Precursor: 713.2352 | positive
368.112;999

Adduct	[2M+Na]+
Formula	C19H15N5O2
Precursor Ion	C38H30N10NaO4+
Fragments	368.112 C19H15N5NaO2+
Instrument	Bruker timsTOF Pro 2
Collision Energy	stepped 20/40/60 eV
Ccs	264.8
